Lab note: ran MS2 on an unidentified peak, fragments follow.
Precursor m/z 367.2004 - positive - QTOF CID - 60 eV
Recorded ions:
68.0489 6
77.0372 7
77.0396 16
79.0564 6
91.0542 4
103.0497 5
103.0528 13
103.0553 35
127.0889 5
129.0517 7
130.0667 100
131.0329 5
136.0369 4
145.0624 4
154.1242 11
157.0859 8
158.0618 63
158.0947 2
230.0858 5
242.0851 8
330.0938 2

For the [M+Na]+ case the neutral comes to 367.2004 - 22.9892 = 344.2112 Da.
At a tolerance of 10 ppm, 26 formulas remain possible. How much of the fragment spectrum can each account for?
C11H30FN6O3P +3.1 ppm, 42%
C20H28N2O3 +3.4 ppm, 81%
C18H25FN6 -3.8 ppm, 57%
Peak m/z 158.0618 is consistent with C10H8NO+, a subformula of C20H28N2O3 but not of C18H25FN6.
Given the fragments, C20H28N2O3 is the most plausible formula (+3.4 ppm; RDBE 8).
Interpreting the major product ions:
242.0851 C14H12NO3+, loss of C6H16NNa
158.0618 C10H8NO+, loss of C10H20NNaO2
154.1242 C9H16NO+, loss of C11H12NNaO2
130.0667 C9H8N+, loss of C11H20NNaO3
127.0889 C6H11N2O+, loss of C14H17NaO2
103.0553 C8H7+, loss of C12H21N2NaO3
79.0564 C6H7+, loss of C14H21N2NaO3
77.0396 C6H5+, loss of C14H23N2NaO3; phenyl
68.0489 C4H6N+, loss of C16H22NNaO3
Likely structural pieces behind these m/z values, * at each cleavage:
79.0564 *c1ccccc1*
77.0396 *c1ccccc1*
Answer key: 2-{3-hydroxy-1-[1-(2-methylphenyl)cyclopentanecarbonyl]piperidin-3-yl}acetamide (C20H28N2O3); SMILES Cc1ccccc1C1(C(=O)N2CCCC(O)(CC(N)=O)C2)CCCC1
